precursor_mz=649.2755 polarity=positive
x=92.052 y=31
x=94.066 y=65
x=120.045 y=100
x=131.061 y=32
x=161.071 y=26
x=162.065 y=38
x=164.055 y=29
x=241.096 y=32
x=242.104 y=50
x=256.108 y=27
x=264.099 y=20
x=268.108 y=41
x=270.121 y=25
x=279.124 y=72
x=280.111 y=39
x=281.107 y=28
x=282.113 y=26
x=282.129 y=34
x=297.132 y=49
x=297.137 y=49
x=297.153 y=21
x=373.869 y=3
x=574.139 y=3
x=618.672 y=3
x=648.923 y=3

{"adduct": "[2M+H]+", "formula": "C16H16N6O2", "precursor_ion": "C32H33N12O4+", "fragments": "241.096 C14H13N2O2+; 120.045 C7H6NO+; 94.066 C6H8N+", "smiles": "N(C(=O)c1ccc(C)nc1)c1ccc(OC)c(-n2nnnc2C)c1", "instrument": "Bruker timsTOF Pro 2", "collision_energy": "60 eV", "ccs": "251.4"}
